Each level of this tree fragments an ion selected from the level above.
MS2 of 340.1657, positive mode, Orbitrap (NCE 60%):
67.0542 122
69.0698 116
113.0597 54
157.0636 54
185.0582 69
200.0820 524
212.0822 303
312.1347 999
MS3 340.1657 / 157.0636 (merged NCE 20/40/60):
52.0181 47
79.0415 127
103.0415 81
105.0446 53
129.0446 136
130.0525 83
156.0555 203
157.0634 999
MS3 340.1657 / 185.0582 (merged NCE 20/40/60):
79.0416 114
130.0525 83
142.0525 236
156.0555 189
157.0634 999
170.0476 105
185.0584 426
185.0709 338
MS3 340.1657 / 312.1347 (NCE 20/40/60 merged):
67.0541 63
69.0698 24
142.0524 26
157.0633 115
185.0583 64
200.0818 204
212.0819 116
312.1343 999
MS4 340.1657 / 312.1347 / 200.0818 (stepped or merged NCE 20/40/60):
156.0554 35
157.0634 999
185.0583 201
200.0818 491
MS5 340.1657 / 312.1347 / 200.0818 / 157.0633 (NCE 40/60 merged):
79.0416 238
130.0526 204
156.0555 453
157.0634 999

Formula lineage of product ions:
C19H22N3O3+, minus C10H15O3 gives C9H7N3+
C19H22N3O3+, minus C9H15O2 gives C10H7N3O+
C19H22N3O3+, minus C2H4 gives C17H18N3O3+, minus C6H8O2 gives C11H10N3O+, minus C2H3O gives C9H7N3+
1. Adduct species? [M+H]+
2. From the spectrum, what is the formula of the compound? C19H21N3O3
3. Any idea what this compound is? ethyl 1-(3-cyano-7-methoxyquinolin-4-yl)piperidine-4-carboxylate
4. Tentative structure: CCOC(=O)C1CCN(c2c(C#N)cnc3cc(OC)ccc23)CC1
